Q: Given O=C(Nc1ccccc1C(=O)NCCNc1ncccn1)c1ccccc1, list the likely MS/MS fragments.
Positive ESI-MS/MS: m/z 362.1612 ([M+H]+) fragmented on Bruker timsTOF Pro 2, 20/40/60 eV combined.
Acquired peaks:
77.039 = 265;
80.049 = 30;
90.034 = 26;
95.060 = 35;
96.057 = 25;
105.034 = 706;
122.072 = 825;
139.098 = 530;
146.024 = 233;
224.071 = 999;
240.125 = 23;
344.151 = 38;
362.161 = 62
